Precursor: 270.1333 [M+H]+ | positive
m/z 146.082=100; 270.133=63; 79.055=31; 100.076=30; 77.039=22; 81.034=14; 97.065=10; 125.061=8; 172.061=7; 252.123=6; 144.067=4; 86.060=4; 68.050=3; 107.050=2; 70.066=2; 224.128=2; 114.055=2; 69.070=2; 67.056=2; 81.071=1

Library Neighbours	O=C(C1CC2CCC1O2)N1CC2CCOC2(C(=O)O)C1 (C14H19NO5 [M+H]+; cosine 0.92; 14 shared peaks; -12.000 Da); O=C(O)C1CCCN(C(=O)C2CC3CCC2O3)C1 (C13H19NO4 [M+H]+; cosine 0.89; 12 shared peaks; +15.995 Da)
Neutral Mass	269.1263
Formula	C13H19NO5
Precursor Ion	C13H20NO5+
Rdbe	5
Smiles	COC1(C(=O)O)CCN(C(=O)C2CC3CCC2O3)C1
Name	3-methoxy-1-{7-oxabicyclo[2.2.1]heptane-2-carbonyl}pyrrolidine-3-carboxylic acid
Instrument	Bruker timsTOF Pro 2
Collision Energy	stepped 20/40/60 eV
Ccs	158.8
